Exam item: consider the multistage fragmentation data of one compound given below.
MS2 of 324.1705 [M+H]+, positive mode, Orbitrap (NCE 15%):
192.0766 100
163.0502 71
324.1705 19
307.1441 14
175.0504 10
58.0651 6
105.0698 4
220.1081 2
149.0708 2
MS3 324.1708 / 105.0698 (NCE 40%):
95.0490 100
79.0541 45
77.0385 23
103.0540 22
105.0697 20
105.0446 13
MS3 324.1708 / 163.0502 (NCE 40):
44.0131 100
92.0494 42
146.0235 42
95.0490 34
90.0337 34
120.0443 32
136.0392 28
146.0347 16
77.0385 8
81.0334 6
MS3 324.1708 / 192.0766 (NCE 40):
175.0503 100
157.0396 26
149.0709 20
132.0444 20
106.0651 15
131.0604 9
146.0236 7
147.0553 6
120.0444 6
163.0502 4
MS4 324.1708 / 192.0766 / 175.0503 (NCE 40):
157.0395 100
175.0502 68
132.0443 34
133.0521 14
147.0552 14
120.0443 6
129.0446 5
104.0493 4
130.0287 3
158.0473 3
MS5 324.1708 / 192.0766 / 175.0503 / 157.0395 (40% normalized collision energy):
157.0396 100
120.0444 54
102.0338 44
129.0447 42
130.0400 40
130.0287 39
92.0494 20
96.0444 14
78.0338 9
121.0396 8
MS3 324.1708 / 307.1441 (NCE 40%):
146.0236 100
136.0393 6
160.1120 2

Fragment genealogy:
C19H22N3O2+, minus C11H15N gives C8H7N2O2+
C19H22N3O2+, minus C10H12 gives C9H10N3O2+, minus H3N gives C9H7N2O2+, minus H2O gives C9H5N2O+
C19H22N3O2+, minus H3N gives C19H19N2O2+
{"formula": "C19H21N3O2", "smiles": "CC1(C)CN(C(=O)Nc2cccc(C(N)=O)c2)C1c1ccccc1"}
